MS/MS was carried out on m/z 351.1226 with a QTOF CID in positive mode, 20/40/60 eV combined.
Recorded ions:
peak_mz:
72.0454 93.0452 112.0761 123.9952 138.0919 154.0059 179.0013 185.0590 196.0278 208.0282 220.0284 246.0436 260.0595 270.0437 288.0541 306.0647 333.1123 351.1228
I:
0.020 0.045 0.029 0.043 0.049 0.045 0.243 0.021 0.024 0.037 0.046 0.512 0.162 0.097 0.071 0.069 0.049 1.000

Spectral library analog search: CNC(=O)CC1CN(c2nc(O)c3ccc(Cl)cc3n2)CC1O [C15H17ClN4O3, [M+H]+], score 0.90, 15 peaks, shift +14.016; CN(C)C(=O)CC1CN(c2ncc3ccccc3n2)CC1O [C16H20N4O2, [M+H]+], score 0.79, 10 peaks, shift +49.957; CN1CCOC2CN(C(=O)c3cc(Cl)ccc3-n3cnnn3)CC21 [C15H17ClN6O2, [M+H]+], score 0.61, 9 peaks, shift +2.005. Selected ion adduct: [M+H]+. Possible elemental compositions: C16H19ClN4O3 (+2.2 ppm), C16H27ClO2S2 (+3.5 ppm), C9H16ClFN10O2 (+6.6 ppm), C19H15FN4O2 (-7.4 ppm); 101 CHNOPSFCl formulas within 10 ppm. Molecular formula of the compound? C16H19ClN4O3. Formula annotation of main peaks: 260.0595 C13H11ClN3O+; 246.0436 C12H9ClN3O+; 179.0013 C8H4ClN2O+. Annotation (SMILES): CN(C)C(=O)CC1CN(c2nc(O)c3ccc(Cl)cc3n2)CC1O. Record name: rac-2-[(3R,4S)-1-(7-chloro-4-hydroxyquinazolin-2-yl)-4-hydroxypyrrolidin-3-yl]-N,N-dimethylacetamide.
